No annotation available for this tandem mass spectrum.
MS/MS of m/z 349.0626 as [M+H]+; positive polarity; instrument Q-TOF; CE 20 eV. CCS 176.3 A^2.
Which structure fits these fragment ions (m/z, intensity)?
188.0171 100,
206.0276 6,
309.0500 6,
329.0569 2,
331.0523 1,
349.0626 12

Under [M+H]+, neutral M equals 349.0626 - 1.0073 = 348.0553 Da.
For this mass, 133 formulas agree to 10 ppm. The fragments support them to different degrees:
C14H12F4N2O2S -0.7 ppm, 100%
C16H10F2N2O5 -1.3 ppm, 95%
C10H11F2N6O4P +1.7 ppm, 100%
C17H11F3N2OS +2.6 ppm, 100%
The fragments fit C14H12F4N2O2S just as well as C17H11F3N2OS, but the true formula is C17H11F3N2OS (+2.6 ppm, RDBE 12).
Proposed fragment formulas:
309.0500 C17H10FN2OS+, loss of F2H2
188.0171 C10H6NOS+, loss of C7H6F3N
Compound: O=C(Nc1ccccc1C(F)(F)F)c1csc(-c2ccccc2)n1; Formula: C17H11F3N2OS
